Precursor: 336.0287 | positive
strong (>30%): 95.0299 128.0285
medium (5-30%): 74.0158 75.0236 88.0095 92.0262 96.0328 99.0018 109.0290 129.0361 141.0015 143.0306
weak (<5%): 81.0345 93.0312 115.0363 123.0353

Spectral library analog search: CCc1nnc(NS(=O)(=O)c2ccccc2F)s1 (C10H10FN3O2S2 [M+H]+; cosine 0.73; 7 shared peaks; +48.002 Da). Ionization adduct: [M+H]+. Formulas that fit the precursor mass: C11H11F2N3O3S2 (+1.3 ppm), C9H12ClF2NO8 (-1.6 ppm), C10H11Cl2N5O4 (+7.8 ppm), C8H13Cl2F2N5OS (+8.4 ppm), C10H10ClF4NO5 (+9.1 ppm); 99 CHNOPSFCl formulas within 10 ppm. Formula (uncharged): C11H11F2N3O3S2. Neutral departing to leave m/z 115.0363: C5H7N3O3S2. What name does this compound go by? 4-(difluoromethoxy)-N-methyl-N-(5-methyl-1,3,4-thiadiazol-2-yl)benzene-1-sulfonamide. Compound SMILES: Cc1nnc(N(C)S(=O)(=O)c2ccc(OC(F)F)cc2)s1. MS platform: Bruker timsTOF Pro 2. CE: 60 eV. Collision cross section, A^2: 166.7.
